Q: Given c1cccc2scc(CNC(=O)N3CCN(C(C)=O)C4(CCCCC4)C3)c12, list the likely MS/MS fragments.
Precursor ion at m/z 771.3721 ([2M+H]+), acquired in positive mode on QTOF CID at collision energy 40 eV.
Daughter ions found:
{[142.044, 5%] [147.023, 6%] [147.028, 48%][C9H7S+] [197.166, 100%][C11H21N2O+]}
Ion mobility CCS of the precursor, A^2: 274.2
